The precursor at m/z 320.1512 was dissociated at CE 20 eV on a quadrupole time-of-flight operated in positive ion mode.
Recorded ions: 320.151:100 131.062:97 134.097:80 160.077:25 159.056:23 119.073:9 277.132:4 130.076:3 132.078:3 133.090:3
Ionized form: [M+H]+. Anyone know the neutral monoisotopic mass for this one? 319.1433. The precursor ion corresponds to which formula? C18H18N5O+. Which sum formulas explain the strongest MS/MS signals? 160.077 C10H10NO+; 134.097 C9H12N+; 119.073 C8H9N+. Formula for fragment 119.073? C8H9N+. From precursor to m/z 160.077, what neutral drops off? C8H8N4. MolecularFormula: C18H17N5O. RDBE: 13. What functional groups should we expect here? amide; benzene ring. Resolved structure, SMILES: Cc1cccc2c1N(C(=O)Cc1ccc(-n3cnnn3)cc1)CC2.
